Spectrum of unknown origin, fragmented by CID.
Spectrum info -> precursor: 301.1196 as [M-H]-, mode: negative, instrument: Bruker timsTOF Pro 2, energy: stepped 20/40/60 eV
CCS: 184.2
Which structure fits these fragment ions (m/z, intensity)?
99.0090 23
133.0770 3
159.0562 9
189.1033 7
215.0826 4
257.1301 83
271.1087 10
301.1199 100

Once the [M-H]- adduct is accounted for, M = 301.1196 + 1.0073 = 302.1269 Da.
Neutral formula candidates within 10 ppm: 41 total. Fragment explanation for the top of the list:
C16H18N2O4 +0.7 ppm, 100%
C10H19N6O3P +4.1 ppm, 100%
C9H15FN8O3 +5.8 ppm, 100%
Tied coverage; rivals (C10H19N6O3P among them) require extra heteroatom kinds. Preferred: C16H18N2O4, +0.7 ppm, RDBE 9.
Fragment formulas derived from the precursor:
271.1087 C15H15N2O3-, loss of formaldehyde (CH2O)
257.1301 C15H17N2O2-, loss of carbon dioxide (CO2)
215.0826 C12H11N2O2-, loss of C4H6O2
189.1033 C11H13N2O-, loss of C5H4O3
159.0562 C9H7N2O-, loss of C7H10O3
99.0090 C4H3O3-, loss of C12H14N2O
Cleaved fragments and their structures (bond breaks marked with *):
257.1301 *C1CC(=O)N(c2cccc(N3CCCCC3=O)c2)C1
215.0826 *C(=O)N(*)c1cccc(N2CCCCC2=O)c1
189.1033 *N(*)c1cccc(N2CCCCC2=O)c1
99.0090 *C(=O)CC(*)C(=O)O
The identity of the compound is O=C(O)C1CC(=O)N(c2cccc(N3CCCCC3=O)c2)C1, formula C16H18N2O4.
